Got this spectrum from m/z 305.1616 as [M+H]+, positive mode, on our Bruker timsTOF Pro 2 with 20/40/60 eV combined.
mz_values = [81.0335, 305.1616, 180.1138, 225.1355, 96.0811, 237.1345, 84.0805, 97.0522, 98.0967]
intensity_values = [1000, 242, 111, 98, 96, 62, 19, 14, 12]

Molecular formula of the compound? C15H20N4O3. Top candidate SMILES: Cc1noc(CN2CCCCC(NCc3ccco3)C2=O)n1.
